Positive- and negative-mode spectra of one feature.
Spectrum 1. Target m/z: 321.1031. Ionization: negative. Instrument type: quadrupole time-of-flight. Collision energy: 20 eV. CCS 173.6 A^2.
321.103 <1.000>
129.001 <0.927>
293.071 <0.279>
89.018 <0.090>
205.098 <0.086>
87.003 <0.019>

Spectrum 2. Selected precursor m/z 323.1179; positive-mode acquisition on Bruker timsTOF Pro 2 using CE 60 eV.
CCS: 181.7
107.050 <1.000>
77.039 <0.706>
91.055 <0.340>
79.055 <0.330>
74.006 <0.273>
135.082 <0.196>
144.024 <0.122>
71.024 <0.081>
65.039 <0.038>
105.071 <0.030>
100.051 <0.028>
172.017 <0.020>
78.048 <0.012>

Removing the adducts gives 322.1104 from 321.1031 as [M-H]-, 322.1106 from 323.1179 as [M+H]+.
1. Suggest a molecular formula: C14H18N4O3S
2. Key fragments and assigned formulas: from the [M-H]- precursor, 293.071 C12H13N4O3S-
3. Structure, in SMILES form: CCOc1cccc(CNC(=O)CSc2n[nH]c(=O)n2C)c1
